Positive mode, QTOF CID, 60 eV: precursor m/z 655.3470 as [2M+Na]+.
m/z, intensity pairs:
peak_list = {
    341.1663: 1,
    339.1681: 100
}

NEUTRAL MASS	316.1787
FORMULA	C18H24N2O3
FRAGMENTS	339.1681 C18H24N2NaO3+
RDBE	8
